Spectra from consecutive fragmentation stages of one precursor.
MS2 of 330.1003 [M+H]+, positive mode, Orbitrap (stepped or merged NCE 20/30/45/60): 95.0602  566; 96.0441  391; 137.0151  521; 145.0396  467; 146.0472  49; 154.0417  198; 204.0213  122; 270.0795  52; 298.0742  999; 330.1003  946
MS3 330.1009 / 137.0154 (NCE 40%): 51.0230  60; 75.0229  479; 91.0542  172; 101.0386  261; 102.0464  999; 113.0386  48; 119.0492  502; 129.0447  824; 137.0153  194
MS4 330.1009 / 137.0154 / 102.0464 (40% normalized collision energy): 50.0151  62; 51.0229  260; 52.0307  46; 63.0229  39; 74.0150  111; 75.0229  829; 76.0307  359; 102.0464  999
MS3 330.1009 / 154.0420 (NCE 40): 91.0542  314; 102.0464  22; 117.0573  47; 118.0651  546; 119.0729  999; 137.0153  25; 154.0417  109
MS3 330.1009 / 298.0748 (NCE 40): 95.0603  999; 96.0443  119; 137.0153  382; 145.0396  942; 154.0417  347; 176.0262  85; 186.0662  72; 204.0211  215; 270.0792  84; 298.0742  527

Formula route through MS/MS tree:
C17H17ClN3O2+, minus C9H11N3O2 gives C8H6Cl+, minus Cl gives C8H6+
C17H17ClN3O2+, minus C9H8N2O2 gives C8H9ClN+
C17H17ClN3O2+, minus CH4O gives C16H13ClN3O+
1. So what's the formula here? C17H16ClN3O2
2. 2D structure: COC(CNc1cc(=O)n2ccccc2n1)c1ccccc1Cl
3. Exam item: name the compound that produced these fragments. 2-{[2-(2-chlorophenyl)-2-methoxyethyl]amino}-4H-pyrido[1,2-a]pyrimidin-4-one
